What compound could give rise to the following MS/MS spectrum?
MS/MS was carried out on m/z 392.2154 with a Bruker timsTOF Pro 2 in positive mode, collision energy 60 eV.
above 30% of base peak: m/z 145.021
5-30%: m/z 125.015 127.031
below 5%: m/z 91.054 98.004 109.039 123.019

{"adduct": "[M+H]+", "formula": "C21H27F2N3O2", "smiles": "FC(F)c1c(C(=O)N2CCC(c3ccccc3)C(CO)C2)cnn1CC(C)C", "name": "[(3R,4R)-1-[5-(difluoromethyl)-1-(2-methylpropyl)-1H-pyrazole-4-carbonyl]-4-phenylpiperidin-3-yl]methanol"}
